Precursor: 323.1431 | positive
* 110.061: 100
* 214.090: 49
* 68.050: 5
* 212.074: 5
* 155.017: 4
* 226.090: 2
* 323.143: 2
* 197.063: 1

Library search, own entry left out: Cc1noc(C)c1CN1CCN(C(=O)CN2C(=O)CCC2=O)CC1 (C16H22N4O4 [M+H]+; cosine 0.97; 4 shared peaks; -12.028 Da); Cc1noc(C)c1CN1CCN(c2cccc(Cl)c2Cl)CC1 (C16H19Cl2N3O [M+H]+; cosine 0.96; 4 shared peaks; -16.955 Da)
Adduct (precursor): [M+H]+
Candidate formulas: C14H16F2N6O (+1.4 ppm), C16H22N2O3S (+2.2 ppm), C18H23ClO3 (+7.0 ppm); 45 CHNOPSFCl formulas within 10 ppm
Formula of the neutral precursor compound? C16H22N2O3S
What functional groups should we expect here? sulfone; secondary amine; benzene ring
Top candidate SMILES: Cc1ccc(S(=O)(=O)CC(C)NCc2c(C)noc2C)cc1
MS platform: Bruker timsTOF Pro 2
Which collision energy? 20 eV
CCS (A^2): 178.4
